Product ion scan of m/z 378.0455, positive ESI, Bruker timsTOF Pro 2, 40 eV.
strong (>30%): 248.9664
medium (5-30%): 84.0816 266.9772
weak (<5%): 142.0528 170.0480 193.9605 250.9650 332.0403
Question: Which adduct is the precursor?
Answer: [M+H]+
Question: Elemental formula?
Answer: C16H16BrN3O3
Question: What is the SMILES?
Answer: O=C(O)C1CCCCN1C(=O)c1cn(-c2ccc(Br)cc2)cn1
